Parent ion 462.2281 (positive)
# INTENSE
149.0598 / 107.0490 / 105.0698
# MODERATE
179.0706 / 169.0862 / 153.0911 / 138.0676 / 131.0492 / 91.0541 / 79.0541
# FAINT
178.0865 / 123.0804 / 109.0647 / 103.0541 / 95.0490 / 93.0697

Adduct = [M+H]+
Formula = C28H31NO5
Precursor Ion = C28H32NO5+
Fragments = 179.0706 C10H11O3+; 153.0911 C9H13O2+; 149.0598 C9H9O2+; 138.0676 C8H10O2+; 107.0490 C7H7O+; 105.0698 C8H9+; 91.0541 C7H7+; 79.0541 C6H7+
Smiles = COc1cc(C(=O)N(CCCc2ccccc2)Cc2ccc(CC(=O)O)cc2)cc(OC)c1C
Instrument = Orbitrap ID-X
Collision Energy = 60% (normalized)
